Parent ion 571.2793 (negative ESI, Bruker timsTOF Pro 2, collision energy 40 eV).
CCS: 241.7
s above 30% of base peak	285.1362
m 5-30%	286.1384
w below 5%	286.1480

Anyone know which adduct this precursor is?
[2M-H]-
Q: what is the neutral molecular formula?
C15H18N4O2
